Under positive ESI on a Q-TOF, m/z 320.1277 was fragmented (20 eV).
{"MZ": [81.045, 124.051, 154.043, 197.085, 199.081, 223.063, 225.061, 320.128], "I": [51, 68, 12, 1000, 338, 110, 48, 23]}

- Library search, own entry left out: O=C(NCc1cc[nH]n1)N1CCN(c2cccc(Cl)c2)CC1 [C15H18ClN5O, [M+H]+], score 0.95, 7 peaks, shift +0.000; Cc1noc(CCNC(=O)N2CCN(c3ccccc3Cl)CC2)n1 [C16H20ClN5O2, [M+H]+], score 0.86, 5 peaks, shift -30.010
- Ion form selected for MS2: [M+H]+
- Exact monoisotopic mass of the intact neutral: 319.1200
- Candidate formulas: C15H18ClN5O (+1.4 ppm), C13H14FN7O2 (+3.5 ppm), C14H19F2NO5 (-8.5 ppm), C11H22N5O2PS (-8.6 ppm); 51 CHNOPSFCl formulas within 10 ppm
- What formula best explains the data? C15H18ClN5O
- Fragmentation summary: 223.063 C11H12ClN2O+; 197.085 C10H14ClN2+; 124.051 C5H6N3O+; 81.045 C4H5N2+
- Groups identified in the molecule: aniline nitrogen; urea; benzene ring; piperazine; pyrazole; aryl chloride
- Structure, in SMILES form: O=C(NCc1cc[nH]n1)N1CCN(c2ccccc2Cl)CC1
- Exam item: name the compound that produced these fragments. 4-(2-chlorophenyl)-N-[(1H-pyrazol-3-yl)methyl]piperazine-1-carboxamide
